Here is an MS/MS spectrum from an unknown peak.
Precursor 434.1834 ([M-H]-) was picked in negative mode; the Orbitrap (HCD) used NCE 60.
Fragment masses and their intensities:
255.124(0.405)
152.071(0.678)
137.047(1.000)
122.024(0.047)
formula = C23H25N5O4
smiles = COc1cc(NC(=O)Nc2cccc(-c3ccc(N4CCOCC4)nn3)c2)cc(OC)c1
name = 3-(3,5-DIMETHOXYPHENYL)-1-{3-[6-(MORPHOLIN-4-YL)PYRIDAZIN-3-YL]PHENYL}UREA
